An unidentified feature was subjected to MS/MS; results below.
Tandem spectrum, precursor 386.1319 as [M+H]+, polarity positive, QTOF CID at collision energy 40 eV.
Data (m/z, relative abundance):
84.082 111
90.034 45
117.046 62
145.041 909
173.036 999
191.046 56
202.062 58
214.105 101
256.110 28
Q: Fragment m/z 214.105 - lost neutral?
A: C9H4N2O2
Q: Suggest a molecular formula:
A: C20H17F2N3O3
Q: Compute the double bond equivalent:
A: 13
Q: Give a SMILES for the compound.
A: O=C(c1n[nH]c2ccccc2c1=O)N1CCC(Oc2ccc(F)cc2F)CC1
Q: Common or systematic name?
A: 3-[4-(2,4-difluorophenoxy)piperidine-1-carbonyl]-1,4-dihydrocinnolin-4-one
